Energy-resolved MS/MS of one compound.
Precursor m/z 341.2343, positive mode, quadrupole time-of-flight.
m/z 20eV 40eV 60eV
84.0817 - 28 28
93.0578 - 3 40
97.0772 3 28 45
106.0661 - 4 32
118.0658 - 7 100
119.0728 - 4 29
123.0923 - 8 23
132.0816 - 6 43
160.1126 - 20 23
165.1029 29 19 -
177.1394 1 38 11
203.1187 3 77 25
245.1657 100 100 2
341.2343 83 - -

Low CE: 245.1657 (C15H21N2O+) most intense. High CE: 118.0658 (C8H8N+) most intense.
Identify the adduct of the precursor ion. [M+H]+
Peak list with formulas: 245.1657 C15H21N2O+; 203.1187 C12H15N2O+; 177.1394 C11H17N2+; 165.1029 C9H13N2O+; 160.1126 C11H14N+; 132.0816 C9H10N+; 123.0923 C7H11N2+; 118.0658 C8H8N+
Molecular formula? C20H28N4O
Assigned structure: n1ccc(C2CCCCCN2C(=O)CC(C)n2nc(C)cc2C)cc1
What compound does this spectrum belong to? 3-(3,5-dimethyl-1H-pyrazol-1-yl)-1-[2-(pyridin-4-yl)azepan-1-yl]butan-1-one
